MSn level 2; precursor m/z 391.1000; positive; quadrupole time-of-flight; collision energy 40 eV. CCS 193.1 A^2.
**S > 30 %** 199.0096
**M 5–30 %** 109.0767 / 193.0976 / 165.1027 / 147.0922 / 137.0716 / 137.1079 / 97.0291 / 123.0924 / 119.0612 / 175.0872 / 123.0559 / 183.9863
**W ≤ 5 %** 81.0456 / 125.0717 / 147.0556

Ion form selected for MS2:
[M+H]+
Which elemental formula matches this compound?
C18H19ClN4O2S
Deduced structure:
CCn1cc(C2OCCC2C(=O)N(C)c2nc3cccc(Cl)c3s2)cn1
